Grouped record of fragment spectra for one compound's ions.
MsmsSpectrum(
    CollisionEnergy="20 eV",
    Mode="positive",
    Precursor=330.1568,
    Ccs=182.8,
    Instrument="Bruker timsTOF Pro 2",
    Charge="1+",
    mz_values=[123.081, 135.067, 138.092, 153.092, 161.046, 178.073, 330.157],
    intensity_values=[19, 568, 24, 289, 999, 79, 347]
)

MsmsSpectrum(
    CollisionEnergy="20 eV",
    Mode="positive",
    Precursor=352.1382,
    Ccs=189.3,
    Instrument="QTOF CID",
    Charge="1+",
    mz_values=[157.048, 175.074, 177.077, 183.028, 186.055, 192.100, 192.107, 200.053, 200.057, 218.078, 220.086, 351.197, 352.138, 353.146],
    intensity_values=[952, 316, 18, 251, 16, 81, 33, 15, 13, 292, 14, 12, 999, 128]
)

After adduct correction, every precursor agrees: 329.1495 from 330.1568 as [M+H]+, 329.1490 from 352.1382 as [M+Na]+.
Q: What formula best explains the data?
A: C16H19N5O3
Q: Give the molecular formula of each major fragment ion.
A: from the [M+Na]+ precursor, 218.078 C10H13NNaO3+, 192.100 C9H15NNaO2+, 183.028 C7H4N4NaO+, 175.074 C9H12NaO2+, 157.048 C6H6N4Na+
Q: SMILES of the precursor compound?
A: CCc1ccc(C(COC)NC(=O)Nc2nnc3ccccn23)o1
Q: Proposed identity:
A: 3-[1-(5-ethylfuran-2-yl)-2-methoxyethyl]-1-{[1,2,4]triazolo[4,3-a]pyridin-3-yl}urea
